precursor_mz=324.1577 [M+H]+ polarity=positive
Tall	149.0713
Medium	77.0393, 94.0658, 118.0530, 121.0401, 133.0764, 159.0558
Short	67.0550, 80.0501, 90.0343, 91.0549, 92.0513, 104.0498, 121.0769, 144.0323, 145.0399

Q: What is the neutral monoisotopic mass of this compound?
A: 323.1495
Q: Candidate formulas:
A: C16H17N7O (+3.0 ppm), C8H18F5N7O (+3.5 ppm), C16H25N3S2 (+4.4 ppm); 35 CHNOPSFCl formulas within 10 ppm
Q: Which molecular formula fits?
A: C16H17N7O
Q: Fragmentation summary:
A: 149.0713 C8H9N2O+, 121.0401 C6H5N2O+, 77.0393 C6H5+
Q: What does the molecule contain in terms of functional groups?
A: amide; benzene ring; pyrazole
Q: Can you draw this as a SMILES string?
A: n1(C)nnnc1-c1cccc(NC(=O)c2[nH]nc3c2CCCC3)c1
Q: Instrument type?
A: Bruker timsTOF Pro 2
Q: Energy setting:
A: 60 eV
Q: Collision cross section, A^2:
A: 184.9
